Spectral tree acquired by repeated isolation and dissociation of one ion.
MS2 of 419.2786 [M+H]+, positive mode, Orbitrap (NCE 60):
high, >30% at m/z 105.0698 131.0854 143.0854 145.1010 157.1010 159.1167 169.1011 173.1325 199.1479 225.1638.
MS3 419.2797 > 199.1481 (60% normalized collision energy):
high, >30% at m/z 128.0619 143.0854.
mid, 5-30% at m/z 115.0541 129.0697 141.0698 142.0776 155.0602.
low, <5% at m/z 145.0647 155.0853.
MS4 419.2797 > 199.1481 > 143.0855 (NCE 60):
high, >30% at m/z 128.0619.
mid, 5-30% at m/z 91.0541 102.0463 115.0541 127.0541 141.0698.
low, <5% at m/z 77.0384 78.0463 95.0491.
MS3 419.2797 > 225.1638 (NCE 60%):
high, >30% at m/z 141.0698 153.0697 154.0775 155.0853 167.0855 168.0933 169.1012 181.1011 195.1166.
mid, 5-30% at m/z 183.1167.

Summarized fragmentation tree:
C25H39O5+ -(C10H20O5)-> C15H19+ -(C4H8)-> C11H11+
C25H39O5+ -(C8H18O5)-> C17H21+
What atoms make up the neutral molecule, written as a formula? C25H38O5
Classification: Organoheterocyclic compounds / Lactones
Top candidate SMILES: CCC(C)(C)C(=O)OC1CC(C)C=C2C=CC(C)C(CCC3CC(O)CC(=O)O3)C21
What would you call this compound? simvastatin
What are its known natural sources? Neosartorya udagawae, Aspergillus udagawae
